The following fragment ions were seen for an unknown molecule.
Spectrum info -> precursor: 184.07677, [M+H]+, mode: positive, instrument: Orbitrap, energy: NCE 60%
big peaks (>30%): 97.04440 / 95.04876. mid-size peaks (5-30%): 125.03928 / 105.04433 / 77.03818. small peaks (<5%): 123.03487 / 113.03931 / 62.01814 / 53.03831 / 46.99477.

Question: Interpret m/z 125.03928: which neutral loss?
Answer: C2H5NO
Question: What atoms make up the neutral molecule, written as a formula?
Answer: C9H10FNO2
Question: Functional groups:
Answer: carboxylic acid, secondary amine, benzene ring, aryl fluoride
Question: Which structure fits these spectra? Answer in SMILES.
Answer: CNC(C(=O)O)c1ccc(F)cc1
